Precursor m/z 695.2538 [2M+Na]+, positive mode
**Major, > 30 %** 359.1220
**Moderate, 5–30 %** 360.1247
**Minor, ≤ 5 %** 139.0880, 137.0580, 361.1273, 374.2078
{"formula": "C16H20N2O6", "name": "2-(morpholine-4-carbonyloxy)phenyl morpholine-4-carboxylate", "smiles": "O=C(Oc1ccccc1OC(=O)N1CCOCC1)N1CCOCC1", "instrument": "Bruker timsTOF Pro 2", "collision_energy": "60 eV", "ccs": "250.7"}
